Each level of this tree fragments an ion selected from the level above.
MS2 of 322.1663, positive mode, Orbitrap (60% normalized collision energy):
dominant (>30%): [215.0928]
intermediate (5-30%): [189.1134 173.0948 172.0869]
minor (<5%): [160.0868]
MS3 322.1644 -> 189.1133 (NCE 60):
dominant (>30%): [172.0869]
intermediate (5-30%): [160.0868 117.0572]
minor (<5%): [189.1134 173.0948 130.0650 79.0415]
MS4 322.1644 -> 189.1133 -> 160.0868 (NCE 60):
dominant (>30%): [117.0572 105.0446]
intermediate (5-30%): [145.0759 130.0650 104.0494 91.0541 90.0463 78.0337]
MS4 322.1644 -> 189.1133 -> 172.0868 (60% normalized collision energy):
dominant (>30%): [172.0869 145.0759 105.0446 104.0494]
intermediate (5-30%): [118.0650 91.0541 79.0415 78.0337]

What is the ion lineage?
C18H20N5O+ -(C8H7NO)-> C10H13N4+ -(CH3N)-> C9H10N3+
C18H20N5O+ -(C8H7NO)-> C10H13N4+ -(H3N)-> C10H10N3+
adduct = [M+H]+
formula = C18H19N5O
smiles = c1c(-c2ccncc2)nn(C)c1CNC(=O)Nc1ccccc1C
